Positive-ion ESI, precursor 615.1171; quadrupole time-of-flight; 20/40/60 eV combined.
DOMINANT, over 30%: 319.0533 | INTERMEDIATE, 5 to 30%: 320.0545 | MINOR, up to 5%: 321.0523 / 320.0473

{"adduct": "[2M+Na]+", "formula": "C13H13FN2O3S", "rdbe": "8"}
